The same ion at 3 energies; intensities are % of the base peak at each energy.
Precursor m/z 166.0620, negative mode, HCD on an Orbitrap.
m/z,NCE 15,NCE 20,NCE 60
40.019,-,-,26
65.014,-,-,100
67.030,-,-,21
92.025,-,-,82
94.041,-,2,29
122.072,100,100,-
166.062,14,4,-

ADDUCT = [M-H]-
FRAGMENTS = 122.072 C6H8N3-; 94.041 C4H4N3-; 92.025 C4H2N3-
FORMULA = C7H9N3O2
SMILES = CCNc1cncc(C(=O)O)n1
